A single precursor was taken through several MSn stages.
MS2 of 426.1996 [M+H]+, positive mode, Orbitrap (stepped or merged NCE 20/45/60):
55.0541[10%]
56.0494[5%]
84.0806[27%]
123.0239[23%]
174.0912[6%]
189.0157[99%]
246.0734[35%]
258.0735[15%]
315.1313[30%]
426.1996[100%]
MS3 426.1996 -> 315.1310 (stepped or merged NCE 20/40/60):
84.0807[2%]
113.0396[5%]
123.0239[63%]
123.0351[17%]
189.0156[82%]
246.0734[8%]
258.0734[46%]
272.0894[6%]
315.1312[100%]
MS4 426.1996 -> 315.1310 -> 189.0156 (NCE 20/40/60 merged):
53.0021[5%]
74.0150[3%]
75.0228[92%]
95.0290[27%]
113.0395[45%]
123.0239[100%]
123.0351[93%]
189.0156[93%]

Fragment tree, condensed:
C21H27F3N3O3+ -(C6H9NO)-> C15H18F3N2O2+ -(C7H14N2)-> C8H4F3O2+
Molecular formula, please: C21H26F3N3O3
Structure, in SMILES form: O=C(c1ccccc1OC(F)(F)F)N1CCCN(C2CCN(CC3CC3)C2=O)CC1
Chemical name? 1-(CYCLOPROPYLMETHYL)-3-{4-[2-(TRIFLUOROMETHOXY)BENZOYL]-1,4-DIAZEPAN-1-YL}PYRROLIDIN-2-ONE
